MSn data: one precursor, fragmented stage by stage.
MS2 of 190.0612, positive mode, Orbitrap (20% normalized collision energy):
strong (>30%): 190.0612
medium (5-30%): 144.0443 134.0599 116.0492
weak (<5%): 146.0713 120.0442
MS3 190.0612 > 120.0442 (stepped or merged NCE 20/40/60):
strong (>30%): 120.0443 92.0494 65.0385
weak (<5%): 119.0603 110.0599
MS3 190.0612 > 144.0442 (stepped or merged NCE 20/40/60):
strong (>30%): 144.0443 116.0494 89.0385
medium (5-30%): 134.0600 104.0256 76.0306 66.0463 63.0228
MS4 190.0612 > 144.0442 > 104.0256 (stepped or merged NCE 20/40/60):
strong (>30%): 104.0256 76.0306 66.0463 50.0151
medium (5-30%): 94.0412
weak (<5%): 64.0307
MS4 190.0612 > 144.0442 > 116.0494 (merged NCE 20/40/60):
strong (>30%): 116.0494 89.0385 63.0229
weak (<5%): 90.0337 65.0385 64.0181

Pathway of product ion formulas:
C9H8N3O2+ -(H2N2O)-> C9H6NO+ -(C2H2N)-> C7H4O+
C9H8N3O2+ -(H2N2O)-> C9H6NO+ -(CO)-> C8H6N+
Precursor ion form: [M+H]+
What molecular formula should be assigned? C9H7N3O2
Inferred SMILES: OC(=O)c1ccccc1-n1ccnn1
Compound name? 2-(1H-1,2,3-TRIAZOL-1-YL)BENZOIC ACID
